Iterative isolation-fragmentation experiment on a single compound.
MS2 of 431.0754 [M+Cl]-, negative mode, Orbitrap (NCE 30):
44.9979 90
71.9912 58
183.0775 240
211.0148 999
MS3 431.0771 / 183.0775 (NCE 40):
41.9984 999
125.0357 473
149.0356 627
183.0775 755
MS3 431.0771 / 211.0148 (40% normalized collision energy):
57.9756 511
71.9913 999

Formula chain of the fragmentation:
C17H18ClF2N4O3S-, minus C9H7ClF2N2S gives C8H11N2O3-
1. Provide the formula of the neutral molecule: C17H18F2N4O3S
2. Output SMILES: COC1CC(C(N)=O)N(CC(=O)Nc2nc(-c3ccc(F)c(F)c3)cs2)C1
